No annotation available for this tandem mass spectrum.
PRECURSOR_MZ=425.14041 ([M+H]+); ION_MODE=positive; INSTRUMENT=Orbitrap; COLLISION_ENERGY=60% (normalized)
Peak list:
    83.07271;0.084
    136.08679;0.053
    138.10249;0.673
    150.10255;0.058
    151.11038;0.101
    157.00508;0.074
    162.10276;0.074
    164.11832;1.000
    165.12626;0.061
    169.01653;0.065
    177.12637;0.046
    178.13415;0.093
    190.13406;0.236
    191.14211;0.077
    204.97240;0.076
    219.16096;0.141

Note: [M+H]+ assumed; M = 425.14041 - 1.0073 = 424.1331 Da.
formula_candidates=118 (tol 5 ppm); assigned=C19H25ClN4O3S; error=-1.1 ppm; rdbe=9
Interpreting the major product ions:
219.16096 C12H19N4+, loss of C7H7ClO3S
190.13406 C11H16N3+, loss of C8H10ClNO3S
178.13415 C10H16N3+, loss of C9H10ClNO3S
164.11832 C9H14N3+, loss of C10H12ClNO3S
151.11038 C8H13N3+, loss of C11H13ClNO3S
138.10249 C7H12N3+, loss of C12H14ClNO3S
83.07271 C5H9N+, loss of C14H17ClN3O3S
Fragment-to-structure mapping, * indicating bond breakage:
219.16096 *N1CCCC(c2nnc3n2CCCCC3)C1
151.11038 *C(*)c1nnc2n1CCCCC2
138.10249 *c1nnc2n1CCCCC2
83.07271 *C1CCCN(*)C1
All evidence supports C19H25ClN4O3S with the connectivity COc1ccc(S(=O)(=O)N2CCCC(c3nnc4n3CCCCC4)C2)cc1Cl.
